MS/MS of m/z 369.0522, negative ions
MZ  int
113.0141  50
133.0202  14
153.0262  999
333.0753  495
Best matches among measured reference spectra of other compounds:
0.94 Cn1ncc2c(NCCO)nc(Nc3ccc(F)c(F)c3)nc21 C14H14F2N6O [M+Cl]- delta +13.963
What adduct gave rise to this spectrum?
[M+Cl]-
Composition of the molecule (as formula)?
C16H10F4N4
Structure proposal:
Fc1cc(F)cc(Nc2ccnc(Nc3cc(F)cc(F)c3)n2)c1
State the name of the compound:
N-[2-(3,5-difluoroanilino)-4-pyrimidinyl]-N-(3,5-difluorophenyl)amine
Instrument:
Orbitrap ID-X, MSn scans merged into one pseudo-MS2
Energy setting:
merged NCE 15/20/40/60
